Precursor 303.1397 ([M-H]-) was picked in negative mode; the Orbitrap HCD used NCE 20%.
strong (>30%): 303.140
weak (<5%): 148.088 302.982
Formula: C14H20N6S
Groups: pyrazole
Smiles: CC(C)Cc1cc(-c2nn3c(C(C)(C)C)nnc3s2)n[nH]1
